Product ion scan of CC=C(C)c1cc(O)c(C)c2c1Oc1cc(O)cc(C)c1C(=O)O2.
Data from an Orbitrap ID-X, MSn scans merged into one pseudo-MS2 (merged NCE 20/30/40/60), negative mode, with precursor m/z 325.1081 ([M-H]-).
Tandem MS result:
{"ms2": [[105.0344, 5, "C7H5O-"], [123.0451, 6, "C7H7O2-"], [197.0603, 4, "C13H9O2-"], [223.0757, 8], [225.0550, 5, "C14H9O3-"], [237.0911, 4, "C16H13O2-"], [241.0861, 5], [251.0702, 5, "C16H11O3-"], [254.0574, 5, "C15H10O4-"], [257.1172, 8, "C16H17O3-"], [265.0857, 11, "C17H13O3-"], [266.0935, 37, "C17H14O3-"], [269.0805, 77, "C16H13O4-"], [281.1168, 93, "C18H17O3-"], [283.0962, 4, "C17H15O4-"], [325.1062, 100, "C19H17O5-"]]}
